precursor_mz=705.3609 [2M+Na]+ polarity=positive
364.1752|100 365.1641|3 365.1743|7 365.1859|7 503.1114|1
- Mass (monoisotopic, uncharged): 341.1852
- Determine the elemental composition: C18H23N5O2
- Label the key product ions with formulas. 364.1752 C18H23N5NaO2+
- Instrument: Bruker timsTOF Pro 2
- Which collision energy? 40 eV
